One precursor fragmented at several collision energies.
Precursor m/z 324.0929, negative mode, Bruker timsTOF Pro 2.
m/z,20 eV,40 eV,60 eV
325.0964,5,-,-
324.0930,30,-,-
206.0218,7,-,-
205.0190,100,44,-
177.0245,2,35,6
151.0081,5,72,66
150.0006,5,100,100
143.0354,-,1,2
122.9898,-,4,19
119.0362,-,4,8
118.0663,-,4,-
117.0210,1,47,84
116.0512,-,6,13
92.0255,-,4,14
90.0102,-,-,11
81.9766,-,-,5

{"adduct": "[M-H]-", "formula": "C16H15N5OS", "smiles": "c1cccc2c1N(C(=O)C(C)Sc1ncnc3[nH]cnc13)CC2"}
